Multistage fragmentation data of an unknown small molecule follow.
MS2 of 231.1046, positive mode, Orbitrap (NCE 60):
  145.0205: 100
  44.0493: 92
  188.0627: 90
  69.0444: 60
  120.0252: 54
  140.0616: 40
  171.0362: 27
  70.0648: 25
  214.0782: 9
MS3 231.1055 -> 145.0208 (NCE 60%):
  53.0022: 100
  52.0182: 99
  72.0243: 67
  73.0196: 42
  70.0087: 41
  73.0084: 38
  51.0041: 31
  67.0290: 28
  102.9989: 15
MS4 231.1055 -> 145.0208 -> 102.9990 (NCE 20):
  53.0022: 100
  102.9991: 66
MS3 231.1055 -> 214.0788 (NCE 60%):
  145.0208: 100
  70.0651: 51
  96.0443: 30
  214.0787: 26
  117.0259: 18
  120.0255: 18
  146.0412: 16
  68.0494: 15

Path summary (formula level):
C9H13F2N4O+ -(C4H10N2)-> C5H3F2N2O+ -(CH2N2)-> C4HF2O+
C9H13F2N4O+ -(H3N)-> C9H10F2N3O+
1. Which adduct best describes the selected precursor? [M+H]+
2. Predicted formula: C9H12F2N4O
3. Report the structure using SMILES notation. O=c1cc(C(F)F)[nH]c(N2CCNCC2)n1
